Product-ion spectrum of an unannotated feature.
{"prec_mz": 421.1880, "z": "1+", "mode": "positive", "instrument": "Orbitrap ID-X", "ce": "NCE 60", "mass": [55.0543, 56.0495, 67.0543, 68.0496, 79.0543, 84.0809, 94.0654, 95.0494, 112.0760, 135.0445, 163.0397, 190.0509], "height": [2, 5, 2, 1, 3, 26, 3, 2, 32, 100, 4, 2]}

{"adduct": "[M+H]+", "neutral_mass": "420.1798", "precursor_ion": "C23H25N4O4+", "formula": "C23H24N4O4", "rdbe": "14", "smiles": "Cc1ccccc1-c1noc(N2CCC(C(=O)NCc3ccc4c(c3)OCO4)CC2)n1", "name": "N-[(2H-1,3-BENZODIOXOL-5-YL)METHYL]-1-[3-(2-METHYLPHENYL)-1,2,4-OXADIAZOL-5-YL]PIPERIDINE-4-CARBOXAMIDE"}
